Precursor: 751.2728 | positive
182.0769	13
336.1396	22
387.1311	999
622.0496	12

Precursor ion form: [2M+Na]+. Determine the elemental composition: C21H20N2O4. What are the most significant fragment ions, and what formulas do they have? 387.1311 C21H20N2NaO4+. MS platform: Bruker timsTOF Pro 2. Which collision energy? 40 eV. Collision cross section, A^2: 269.0.
